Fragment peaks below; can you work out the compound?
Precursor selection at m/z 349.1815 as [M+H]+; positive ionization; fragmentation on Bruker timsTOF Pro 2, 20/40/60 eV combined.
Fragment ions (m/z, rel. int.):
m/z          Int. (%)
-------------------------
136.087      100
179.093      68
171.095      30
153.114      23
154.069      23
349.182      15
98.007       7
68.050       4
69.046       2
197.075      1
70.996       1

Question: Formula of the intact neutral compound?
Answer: C16H24N6OS
Question: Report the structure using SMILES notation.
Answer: Cc1nc2n(n1)CCCC2NC(=O)NCc1csc(C(C)(C)C)n1
